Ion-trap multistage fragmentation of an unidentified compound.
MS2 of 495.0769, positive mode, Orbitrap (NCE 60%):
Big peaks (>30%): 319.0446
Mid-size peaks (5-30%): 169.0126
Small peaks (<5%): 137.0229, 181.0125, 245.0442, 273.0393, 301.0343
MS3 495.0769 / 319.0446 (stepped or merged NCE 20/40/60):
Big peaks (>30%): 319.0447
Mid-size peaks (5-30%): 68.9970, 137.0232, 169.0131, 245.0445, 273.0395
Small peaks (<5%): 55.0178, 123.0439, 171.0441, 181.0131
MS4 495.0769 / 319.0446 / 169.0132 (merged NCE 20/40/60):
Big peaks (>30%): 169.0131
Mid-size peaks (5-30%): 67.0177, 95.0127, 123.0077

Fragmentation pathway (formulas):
C21H19O14+, minus C6H8O6 gives C15H11O8+
{"adduct": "[M+H]+", "formula": "C21H18O14", "class": "Phenylpropanoids and polyketides / Flavonoids", "smiles": "O=C(O)C1OC(Oc2c(O)cc(O)c3c(=O)c(O)c(-c4ccc(O)c(O)c4)oc23)C(O)C(O)C1O", "name": "Hibifolin", "main_family": "Malvaceae"}
